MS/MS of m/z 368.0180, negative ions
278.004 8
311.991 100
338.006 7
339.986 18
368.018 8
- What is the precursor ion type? [M-H]-
- Which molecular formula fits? C17H11N3O3S2
- Top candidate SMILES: O=c1[nH]c(-c2cncs2)nc2cc(-c3ccc4c(c3)OCCO4)sc12
- Instrument: Bruker timsTOF Pro 2
- Collision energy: 40 eV
- CCS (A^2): 189.6
